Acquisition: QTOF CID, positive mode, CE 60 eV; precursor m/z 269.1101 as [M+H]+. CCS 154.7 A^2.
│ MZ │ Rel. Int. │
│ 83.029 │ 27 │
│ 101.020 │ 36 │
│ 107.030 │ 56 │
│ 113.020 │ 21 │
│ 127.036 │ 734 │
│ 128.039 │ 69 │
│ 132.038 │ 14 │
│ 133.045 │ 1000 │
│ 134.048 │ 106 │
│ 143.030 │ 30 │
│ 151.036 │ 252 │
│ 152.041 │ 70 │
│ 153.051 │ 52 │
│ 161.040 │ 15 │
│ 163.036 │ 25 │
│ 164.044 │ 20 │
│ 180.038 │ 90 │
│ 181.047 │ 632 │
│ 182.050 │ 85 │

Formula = C13H14F2N2O2
Smiles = CCN1C(=O)NC2CC1(C)Oc1c(F)cc(F)cc12
